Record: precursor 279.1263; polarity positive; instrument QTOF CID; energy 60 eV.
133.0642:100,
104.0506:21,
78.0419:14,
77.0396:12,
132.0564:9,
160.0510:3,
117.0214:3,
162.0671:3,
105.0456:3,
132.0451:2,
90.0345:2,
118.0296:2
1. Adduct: [M+H]+
2. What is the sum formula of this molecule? C13H15FN4O2
3. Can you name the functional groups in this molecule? amide; alcohol; benzene ring; pyrrolidine
4. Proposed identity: [(2S,4S)-4-fluoro-1-(1-methyl-1H-1,2,3-benzotriazole-6-carbonyl)pyrrolidin-2-yl]methanol
5. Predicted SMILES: Cn1nnc2ccc(C(=O)N3CC(F)CC3CO)cc21
